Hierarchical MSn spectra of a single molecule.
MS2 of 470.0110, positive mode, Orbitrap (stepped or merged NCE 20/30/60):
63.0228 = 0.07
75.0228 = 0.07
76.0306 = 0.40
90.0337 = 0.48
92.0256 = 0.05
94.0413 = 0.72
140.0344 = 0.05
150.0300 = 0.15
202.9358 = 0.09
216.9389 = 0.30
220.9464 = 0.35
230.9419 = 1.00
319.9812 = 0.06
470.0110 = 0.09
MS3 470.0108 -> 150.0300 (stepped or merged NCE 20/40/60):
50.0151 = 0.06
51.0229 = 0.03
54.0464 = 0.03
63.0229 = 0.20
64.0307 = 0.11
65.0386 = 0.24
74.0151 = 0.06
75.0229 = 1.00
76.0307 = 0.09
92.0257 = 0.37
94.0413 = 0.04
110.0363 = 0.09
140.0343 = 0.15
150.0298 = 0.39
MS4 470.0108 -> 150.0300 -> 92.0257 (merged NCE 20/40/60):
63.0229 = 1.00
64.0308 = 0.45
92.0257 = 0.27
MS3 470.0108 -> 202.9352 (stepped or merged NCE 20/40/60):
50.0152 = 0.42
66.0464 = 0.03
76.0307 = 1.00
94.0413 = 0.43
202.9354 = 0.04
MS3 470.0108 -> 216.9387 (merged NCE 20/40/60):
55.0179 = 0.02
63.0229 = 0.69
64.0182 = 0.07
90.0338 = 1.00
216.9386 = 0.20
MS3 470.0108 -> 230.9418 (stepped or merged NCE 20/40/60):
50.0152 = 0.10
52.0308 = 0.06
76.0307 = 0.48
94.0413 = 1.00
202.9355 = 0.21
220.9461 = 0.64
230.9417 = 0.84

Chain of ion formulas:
C19H13IN5O2+ -(C13H9N5O2)-> C6H4I+
adduct: [M]+
formula: C19H13IN5O2+
smiles: O=[N+]([O-])c1ccc(-[n+]2nc(-c3ccccc3)nn2-c2ccc(I)cc2)cc1
name: Iodonitrotetrazolium
